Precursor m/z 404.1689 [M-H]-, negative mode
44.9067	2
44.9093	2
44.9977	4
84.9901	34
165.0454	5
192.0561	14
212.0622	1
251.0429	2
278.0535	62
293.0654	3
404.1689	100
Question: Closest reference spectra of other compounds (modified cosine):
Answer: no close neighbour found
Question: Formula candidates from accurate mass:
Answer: C18H27N7S2 (-1.9 ppm), C20H22F3N5O (-3.6 ppm), C15H28N5O6P (-3.8 ppm); 50 CHNOPSFCl formulas within 5 ppm
Question: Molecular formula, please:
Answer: C20H22F3N5O
Question: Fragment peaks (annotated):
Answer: 192.0561 C12H6N3-, 84.9901 CF3O-
Question: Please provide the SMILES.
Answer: CN1CCC(CNc2ccc3ncc(-c4cccc(OC(F)(F)F)c4)n3n2)CC1
Question: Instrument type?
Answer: Orbitrap ID-X
Question: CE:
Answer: stepped or merged NCE 20/45/60
